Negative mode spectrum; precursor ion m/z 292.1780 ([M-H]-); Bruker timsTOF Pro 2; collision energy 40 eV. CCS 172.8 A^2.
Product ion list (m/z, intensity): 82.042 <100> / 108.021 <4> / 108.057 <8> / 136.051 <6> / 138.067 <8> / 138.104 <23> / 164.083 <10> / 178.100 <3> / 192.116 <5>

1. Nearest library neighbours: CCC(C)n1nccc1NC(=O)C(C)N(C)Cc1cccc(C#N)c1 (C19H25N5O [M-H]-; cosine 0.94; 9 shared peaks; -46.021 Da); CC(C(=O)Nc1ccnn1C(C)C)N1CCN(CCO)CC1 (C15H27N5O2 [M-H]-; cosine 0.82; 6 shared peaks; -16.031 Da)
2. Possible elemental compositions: C14H23N5O2 (+0.3 ppm), C11H24FN5O3 (-3.6 ppm), C12H28N3O3P (-5.3 ppm), C13H28ClN3O2 (-5.9 ppm), C12H22F3N5 (+8.7 ppm); 9 CHNOPSFCl formulas within 10 ppm
3. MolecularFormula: C14H23N5O2
4. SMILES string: C(C)C(C)n1nccc1NC(=O)C(C)N1CCNC(=O)C1
